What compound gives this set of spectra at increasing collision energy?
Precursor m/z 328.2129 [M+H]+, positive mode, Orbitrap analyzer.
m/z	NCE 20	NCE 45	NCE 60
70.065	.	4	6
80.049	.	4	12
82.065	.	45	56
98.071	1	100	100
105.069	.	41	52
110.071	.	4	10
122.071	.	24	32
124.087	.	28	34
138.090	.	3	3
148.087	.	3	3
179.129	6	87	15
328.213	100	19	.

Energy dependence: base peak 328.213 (C18H26N5O+) at low CE -> 98.071 (C4H8N3+) at high CE.
1. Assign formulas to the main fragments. 179.129 C9H15N4+; 124.087 C6H10N3+; 122.071 C6H8N3+; 105.069 C8H9+; 98.071 C4H8N3+; 82.065 C5H8N+; 80.049 C5H6N+
2. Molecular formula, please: C18H25N5O
3. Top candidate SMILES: Cc1ccc(CNC(=O)CN2CCN(c3nccn3C)CC2)cc1
